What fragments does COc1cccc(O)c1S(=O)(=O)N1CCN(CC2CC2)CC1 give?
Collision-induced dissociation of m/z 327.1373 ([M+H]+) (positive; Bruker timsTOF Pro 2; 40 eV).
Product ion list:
strong (>30%): 87.0918 [C4H11N2+] 98.0966 [C6H12N+] 141.1391 [C8H17N2+]
medium (5-30%): 85.0757 [C4H9N2+] 97.0759 [C5H9N2+] 99.0920 [C5H11N2+] 125.1080 [C7H13N2+]
weak (<5%): 68.0495 [C4H6N+] 70.0652 [C4H8N+] 83.0605 [C4H7N2+] 84.0682 [C4H8N2+] 84.0804 [C5H10N+] 86.0967 [C5H12N+] 96.0810 [C6H10N+] 111.0915 [C6H11N2+] 139.1244 [C8H15N2+]
Ion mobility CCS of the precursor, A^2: 172.2
